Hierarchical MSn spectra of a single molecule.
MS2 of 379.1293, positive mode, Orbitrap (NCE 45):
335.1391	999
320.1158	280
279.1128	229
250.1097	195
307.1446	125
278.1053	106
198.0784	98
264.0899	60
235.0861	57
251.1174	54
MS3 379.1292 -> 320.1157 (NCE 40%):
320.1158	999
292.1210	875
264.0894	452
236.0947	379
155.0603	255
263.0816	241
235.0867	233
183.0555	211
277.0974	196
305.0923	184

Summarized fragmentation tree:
C21H19N2O5+ -(C2H3O2)-> C19H16N2O3+
{"adduct": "[M+H]+", "formula": "C21H18N2O5", "smiles": "CCC1(O)C(=O)OCc2c1cc1n(c2=O)Cc2cc3c(OC)cccc3nc2-1", "name": "9-Methoxycamptothecin", "main_genus": "Nothapodytes"}
